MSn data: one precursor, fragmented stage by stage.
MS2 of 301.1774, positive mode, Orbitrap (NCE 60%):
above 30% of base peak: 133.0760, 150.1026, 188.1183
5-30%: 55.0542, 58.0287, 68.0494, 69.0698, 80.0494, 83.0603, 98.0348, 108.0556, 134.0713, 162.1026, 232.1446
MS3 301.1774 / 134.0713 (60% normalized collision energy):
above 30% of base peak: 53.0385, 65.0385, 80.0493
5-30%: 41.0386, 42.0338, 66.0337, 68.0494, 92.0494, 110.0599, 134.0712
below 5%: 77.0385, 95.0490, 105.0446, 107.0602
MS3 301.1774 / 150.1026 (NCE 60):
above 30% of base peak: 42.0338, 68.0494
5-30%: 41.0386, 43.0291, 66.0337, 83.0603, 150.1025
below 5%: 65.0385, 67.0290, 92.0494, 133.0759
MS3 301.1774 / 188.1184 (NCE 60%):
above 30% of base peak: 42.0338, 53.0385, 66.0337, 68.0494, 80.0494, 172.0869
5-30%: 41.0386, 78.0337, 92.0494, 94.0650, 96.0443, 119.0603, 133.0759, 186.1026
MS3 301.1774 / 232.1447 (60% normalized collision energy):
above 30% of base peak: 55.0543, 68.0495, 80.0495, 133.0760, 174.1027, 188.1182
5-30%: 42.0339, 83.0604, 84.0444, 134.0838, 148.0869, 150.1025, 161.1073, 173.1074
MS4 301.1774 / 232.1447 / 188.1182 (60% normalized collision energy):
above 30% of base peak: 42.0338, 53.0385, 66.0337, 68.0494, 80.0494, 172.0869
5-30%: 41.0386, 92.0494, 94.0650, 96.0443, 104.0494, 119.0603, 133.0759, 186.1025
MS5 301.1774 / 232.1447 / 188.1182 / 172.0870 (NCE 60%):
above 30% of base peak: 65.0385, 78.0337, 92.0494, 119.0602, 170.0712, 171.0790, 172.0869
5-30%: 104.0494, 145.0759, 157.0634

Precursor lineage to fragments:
C15H21N6O+, minus C8H13N3O gives C7H8N3+
C15H21N6O+, minus C7H9N3O gives C8H12N3+
C15H21N6O+, minus C4H7N3O gives C11H14N3+
C15H21N6O+, minus C2H3N3 gives C13H18N3O+, minus C2H4O gives C11H14N3+, minus CH4 gives C10H10N3+
Question: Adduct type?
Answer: [M+H]+
Question: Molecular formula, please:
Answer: C15H20N6O
Question: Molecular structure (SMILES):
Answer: C1CC1c1nc(C)cc(NCC2CCC(c3ncn[nH]3)O2)n1
